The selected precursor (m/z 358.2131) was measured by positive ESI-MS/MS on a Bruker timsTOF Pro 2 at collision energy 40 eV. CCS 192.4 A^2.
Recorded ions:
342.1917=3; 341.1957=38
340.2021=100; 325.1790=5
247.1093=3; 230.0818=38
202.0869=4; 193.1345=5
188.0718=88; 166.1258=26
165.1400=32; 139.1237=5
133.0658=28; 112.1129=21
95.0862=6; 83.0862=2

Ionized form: [M+H]+
Which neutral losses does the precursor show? H2O (water) to 340.2021
Based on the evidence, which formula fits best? C20H27N3O3
Translate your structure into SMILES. COc1ccc(-c2cnc(CCC(=O)N3CCCC(C)C3CN)o2)cc1
